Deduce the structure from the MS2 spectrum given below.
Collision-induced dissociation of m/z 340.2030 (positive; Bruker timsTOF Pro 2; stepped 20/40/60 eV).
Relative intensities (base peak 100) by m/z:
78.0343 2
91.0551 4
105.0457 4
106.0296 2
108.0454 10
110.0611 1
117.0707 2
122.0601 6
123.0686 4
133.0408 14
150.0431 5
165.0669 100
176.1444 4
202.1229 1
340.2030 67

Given [M+H]+, one obtains M = 340.2030 - 1.0073 = 339.1957 Da.
Taking C20H25N3O2 from the 27 candidates at 10 ppm (+3.1 ppm error, RDBE 10).
Product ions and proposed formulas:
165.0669 C8H9N2O2+, loss of C12H17N
150.0431 C7H6N2O2+, loss of C13H20N
133.0408 C7H5N2O+, loss of C13H21NO
122.0601 C7H8NO+, loss of C13H18N2O
108.0454 C6H6NO+, loss of C14H20N2O
105.0457 C6H5N2+, loss of C14H21NO2
91.0551 C7H7+, loss of C13H19N3O2
Suggested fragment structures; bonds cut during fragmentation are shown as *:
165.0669 *C(=O)NCc1ccc(OC)nc1
150.0431 *Oc1ccc(CNC(*)=O)cn1
133.0408 *C(=O)NCc1ccc(*)nc1
122.0601 *Cc1ccc(OC)nc1
Identified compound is N-[(6-methoxypyridin-3-yl)methyl]-3-methyl-3-phenylpiperidine-1-carboxamide; C20H25N3O2; C1CCN(C(=O)NCc2ccc(OC)nc2)CC1(C)c1ccccc1
